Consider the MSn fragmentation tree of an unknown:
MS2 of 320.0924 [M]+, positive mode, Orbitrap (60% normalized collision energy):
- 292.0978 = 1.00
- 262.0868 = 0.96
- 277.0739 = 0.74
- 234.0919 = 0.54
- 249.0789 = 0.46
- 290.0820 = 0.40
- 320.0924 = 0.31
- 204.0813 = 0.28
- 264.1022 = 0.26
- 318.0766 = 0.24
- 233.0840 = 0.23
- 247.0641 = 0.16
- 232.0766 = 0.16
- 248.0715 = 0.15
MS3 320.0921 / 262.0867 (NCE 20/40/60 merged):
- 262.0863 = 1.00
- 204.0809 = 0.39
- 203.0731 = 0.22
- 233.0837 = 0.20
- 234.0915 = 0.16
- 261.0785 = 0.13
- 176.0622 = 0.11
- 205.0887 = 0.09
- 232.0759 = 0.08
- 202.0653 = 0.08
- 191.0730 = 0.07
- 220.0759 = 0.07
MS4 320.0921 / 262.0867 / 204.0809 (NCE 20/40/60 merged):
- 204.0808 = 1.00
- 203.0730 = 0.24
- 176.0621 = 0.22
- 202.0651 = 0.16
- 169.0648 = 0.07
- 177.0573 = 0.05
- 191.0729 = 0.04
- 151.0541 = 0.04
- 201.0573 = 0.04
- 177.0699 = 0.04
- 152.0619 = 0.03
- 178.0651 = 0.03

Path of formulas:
C19H14NO4+, minus C2H2O2 gives C17H12NO2+, minus C2H2O2 gives C15H10N+
Give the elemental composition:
C19H14NO4+
Molecular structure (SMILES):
c1c2c(cc3c1OCO3)-c1cc3ccc4c(c3c[n+]1CC2)OCO4
Annotated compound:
Coptisine
